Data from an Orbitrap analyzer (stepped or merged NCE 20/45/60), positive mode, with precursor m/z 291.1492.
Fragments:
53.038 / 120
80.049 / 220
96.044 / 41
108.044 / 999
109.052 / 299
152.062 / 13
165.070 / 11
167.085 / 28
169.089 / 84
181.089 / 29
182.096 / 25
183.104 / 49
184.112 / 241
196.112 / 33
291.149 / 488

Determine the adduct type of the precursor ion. [M+H]+
Which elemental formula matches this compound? C19H18N2O
Deduced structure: Cc1ccc(-c2ccccc2)cc1NCc1ccc(=O)[nH]c1
